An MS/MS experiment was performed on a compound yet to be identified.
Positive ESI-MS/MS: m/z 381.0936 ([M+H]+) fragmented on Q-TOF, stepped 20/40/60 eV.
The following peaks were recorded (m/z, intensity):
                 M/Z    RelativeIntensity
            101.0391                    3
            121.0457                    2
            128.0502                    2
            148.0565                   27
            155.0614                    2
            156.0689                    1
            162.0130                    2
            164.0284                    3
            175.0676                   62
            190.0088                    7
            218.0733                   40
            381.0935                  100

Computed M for [M+H]+: 381.0936 - 1.0073 = 380.0863
At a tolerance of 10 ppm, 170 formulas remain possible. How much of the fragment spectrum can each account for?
C14H16ClF3N4O3 +0.1 ppm, 100%
C11H13N10O4P +1.2 ppm, 100%
C18H13FN6OS +2.0 ppm, 100%
The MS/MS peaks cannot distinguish C18H13FN6OS from C11H13N10O4P. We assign C18H13FN6OS (+2.0 ppm error, RDBE 15).
Candidate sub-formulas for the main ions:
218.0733 C11H9FN3O+, loss of C7H5N3S
190.0088 C8H4N3OS+, loss of C10H10FN3
175.0676 C10H8FN2+, loss of C8H6N4OS
The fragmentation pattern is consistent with O=C(NCc1ccc(-n2ccnc2)c(F)c1)c1csc(-c2cnccn2)n1, formula C18H13FN6OS.
